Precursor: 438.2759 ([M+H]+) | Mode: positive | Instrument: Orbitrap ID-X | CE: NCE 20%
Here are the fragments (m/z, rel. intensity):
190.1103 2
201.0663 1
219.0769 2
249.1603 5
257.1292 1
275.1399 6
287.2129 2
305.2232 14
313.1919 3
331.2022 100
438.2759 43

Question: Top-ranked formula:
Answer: C26H35N3O3
Question: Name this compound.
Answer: IDO-IN-4
Question: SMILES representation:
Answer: Cc1ccc(NC(=O)Nc2cc(C3CC3C(=O)O)ccc2N(CC(C)C)CC(C)C)cc1
